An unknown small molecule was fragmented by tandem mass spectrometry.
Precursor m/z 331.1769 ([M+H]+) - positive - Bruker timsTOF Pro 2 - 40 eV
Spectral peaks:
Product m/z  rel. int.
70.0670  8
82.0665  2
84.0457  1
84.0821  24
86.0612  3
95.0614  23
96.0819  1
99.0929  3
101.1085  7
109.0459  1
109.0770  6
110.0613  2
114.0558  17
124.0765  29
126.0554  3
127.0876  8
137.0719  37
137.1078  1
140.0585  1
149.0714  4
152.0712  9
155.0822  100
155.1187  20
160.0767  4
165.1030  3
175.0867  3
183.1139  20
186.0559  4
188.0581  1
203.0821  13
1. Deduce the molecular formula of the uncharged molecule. C17H22N4O3
2. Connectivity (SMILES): COc1ccc(-c2noc(CCC(=O)N(C)C3CCNC3)n2)cc1
